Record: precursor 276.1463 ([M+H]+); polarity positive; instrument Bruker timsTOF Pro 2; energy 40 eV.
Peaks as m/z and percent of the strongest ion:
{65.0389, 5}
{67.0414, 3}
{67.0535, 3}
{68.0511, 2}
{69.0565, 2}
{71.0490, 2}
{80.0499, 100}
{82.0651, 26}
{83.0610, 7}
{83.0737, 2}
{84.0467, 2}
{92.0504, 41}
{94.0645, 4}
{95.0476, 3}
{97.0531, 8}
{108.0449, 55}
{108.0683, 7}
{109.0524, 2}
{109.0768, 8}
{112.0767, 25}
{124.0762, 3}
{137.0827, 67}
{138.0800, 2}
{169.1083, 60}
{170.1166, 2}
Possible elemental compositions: C13H17N5O2 (+2.9 ppm), C11H22N3O3P (-3.1 ppm), C10H21ClF3N3 (+5.1 ppm), C8H18ClN9 (+6.0 ppm), C8H17F4N5O (+7.6 ppm); 12 CHNOPSFCl formulas within 10 ppm
Give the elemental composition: C13H17N5O2
Which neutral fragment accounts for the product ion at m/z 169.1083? C6H5NO
Which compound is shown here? 4-[(3S,4S)-4-methoxy-1-(3-methyl-1H-pyrrole-2-carbonyl)pyrrolidin-3-yl]-1H-1,2,3-triazole
Structural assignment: c1cc(C)c(C(=O)N2CC(OC)C(c3c[nH]nn3)C2)[nH]1
